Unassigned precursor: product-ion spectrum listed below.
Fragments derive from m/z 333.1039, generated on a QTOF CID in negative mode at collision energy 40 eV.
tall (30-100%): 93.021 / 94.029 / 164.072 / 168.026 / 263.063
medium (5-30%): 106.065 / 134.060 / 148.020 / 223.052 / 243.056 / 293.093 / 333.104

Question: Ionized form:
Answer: [M-H]-
Question: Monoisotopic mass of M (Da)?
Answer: 334.1129
Question: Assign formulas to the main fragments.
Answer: 263.063 C16H8FN2O-, 168.026 C8H4F2NO-, 164.072 C9H10NO2-, 94.029 C5H4NO-, 93.021 C5H3NO-
Question: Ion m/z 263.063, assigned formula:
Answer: C16H8FN2O-
Question: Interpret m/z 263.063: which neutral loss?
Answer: CH7FO2
Question: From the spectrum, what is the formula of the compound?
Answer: C17H16F2N2O3
Question: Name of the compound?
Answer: N-[3-(difluoromethyl)phenyl]-2-(oxolan-3-yloxy)pyridine-4-carboxamide
Question: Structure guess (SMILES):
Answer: O=C(Nc1cccc(C(F)F)c1)c1ccnc(OC2CCOC2)c1
